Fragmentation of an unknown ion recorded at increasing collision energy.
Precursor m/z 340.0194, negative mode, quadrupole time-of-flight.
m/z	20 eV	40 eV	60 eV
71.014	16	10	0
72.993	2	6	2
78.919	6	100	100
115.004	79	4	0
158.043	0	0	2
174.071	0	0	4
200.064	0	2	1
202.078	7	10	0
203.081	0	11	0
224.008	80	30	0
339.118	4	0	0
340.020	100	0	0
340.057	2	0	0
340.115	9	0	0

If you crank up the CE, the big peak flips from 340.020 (C14H15BrNO4-) to 78.919 (Br-).
Adduct: [M-H]-. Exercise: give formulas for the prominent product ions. 224.008 C10H11BrN-, 115.004 C4H3O4-, 78.919 Br-, 71.014 C3H3O2-. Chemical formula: C14H16BrNO4. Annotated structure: CC1(C)CN(C(=O)COCC(=O)O)c2ccc(Br)cc21. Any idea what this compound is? 2-[2-(5-bromo-3,3-dimethyl-2,3-dihydro-1H-indol-1-yl)-2-oxoethoxy]acetic acid.
